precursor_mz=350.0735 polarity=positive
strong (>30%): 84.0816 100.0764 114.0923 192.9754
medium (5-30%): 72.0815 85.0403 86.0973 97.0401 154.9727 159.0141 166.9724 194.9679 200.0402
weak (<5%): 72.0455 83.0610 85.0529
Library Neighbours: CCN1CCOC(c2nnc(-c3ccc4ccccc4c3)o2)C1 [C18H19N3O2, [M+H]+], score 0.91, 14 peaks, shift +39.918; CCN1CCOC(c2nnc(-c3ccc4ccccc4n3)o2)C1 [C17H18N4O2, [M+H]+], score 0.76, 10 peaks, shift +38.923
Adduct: [M+H]+
Formula: C16H16ClN3O2S
Precursor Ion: C16H17ClN3O2S+
Fragments: 114.0923 C6H12NO+; 100.0764 C5H10NO+; 86.0973 C5H12N+; 85.0403 C3H5N2O+; 84.0816 C5H10N+
Diagnostic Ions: 100.0764 = methylene-morpholinium
Groups: tertiary amine, benzene ring, morpholine, thiophene, aryl chloride
Smiles: CCN1CCOC(c2nnc(-c3sc4ccccc4c3Cl)o2)C1
Instrument: Bruker timsTOF Pro 2
Collision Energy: 60 eV
Ccs: 189.0
